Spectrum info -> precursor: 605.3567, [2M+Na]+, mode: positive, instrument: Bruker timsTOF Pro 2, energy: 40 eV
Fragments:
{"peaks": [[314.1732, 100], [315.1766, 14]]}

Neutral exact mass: 291.1834. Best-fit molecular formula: C17H25NO3.
